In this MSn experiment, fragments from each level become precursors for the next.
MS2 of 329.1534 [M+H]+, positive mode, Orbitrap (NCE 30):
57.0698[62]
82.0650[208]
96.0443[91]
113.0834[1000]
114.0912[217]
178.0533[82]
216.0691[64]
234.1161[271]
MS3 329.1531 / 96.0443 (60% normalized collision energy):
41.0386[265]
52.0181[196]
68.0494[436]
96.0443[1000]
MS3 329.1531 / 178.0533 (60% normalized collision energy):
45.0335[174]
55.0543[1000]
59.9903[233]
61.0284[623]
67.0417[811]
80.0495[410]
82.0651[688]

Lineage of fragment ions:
C15H25N2O4S+, minus C10H19NO3S gives C5H6NO+
C15H25N2O4S+, minus C9H13NO gives C6H12NO3S+
{"formula": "C15H24N2O4S", "smiles": "c1(OCC2CC(OC)CN2S(=O)(=O)CC(C)C)cccnc1"}
